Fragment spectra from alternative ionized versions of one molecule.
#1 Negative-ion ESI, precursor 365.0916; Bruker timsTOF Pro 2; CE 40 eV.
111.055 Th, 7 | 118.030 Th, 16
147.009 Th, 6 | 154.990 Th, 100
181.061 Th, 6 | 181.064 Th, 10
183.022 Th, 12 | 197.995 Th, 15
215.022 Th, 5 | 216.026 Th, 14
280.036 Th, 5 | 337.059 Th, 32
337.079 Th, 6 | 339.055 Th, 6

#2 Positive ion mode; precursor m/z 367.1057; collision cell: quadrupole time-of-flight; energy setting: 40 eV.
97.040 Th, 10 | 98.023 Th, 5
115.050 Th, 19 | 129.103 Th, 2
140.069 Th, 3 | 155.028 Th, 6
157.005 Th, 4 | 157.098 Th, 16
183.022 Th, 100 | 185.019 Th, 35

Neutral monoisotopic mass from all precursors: 366.0989 from 365.0916 as [M-H]-, 366.0984 from 367.1057 as [M+H]+.
formula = C17H19ClN2O5
fragments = from the [M+H]+ precursor, 183.022 C9H8ClO2+; 157.098 C7H13N2O2+; 155.028 C8H8ClO+; 115.050 C4H7N2O2+; 97.040 C4H5N2O+
smiles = O=C1CC(NC(=O)Cc2cc(Cl)c3c(c2)OCCO3)C(=O)N1C(C)C
